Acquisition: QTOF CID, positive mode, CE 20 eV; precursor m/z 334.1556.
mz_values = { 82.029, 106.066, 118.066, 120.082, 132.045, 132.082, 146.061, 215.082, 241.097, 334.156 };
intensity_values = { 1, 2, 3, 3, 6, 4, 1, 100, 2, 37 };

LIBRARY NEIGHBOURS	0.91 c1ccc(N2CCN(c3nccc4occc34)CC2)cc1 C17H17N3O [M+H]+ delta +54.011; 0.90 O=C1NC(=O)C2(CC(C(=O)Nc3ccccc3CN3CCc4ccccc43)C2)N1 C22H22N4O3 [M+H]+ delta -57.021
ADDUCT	[M+H]+
FORMULA	C20H19N3O2
FRAGMENTS	215.082 C12H11N2O2+, 132.082 C9H10N+, 132.045 C8H6NO+
SMILES	Cc1cc(C(=O)Nc2ccccc2CN2CCc3ccccc32)on1
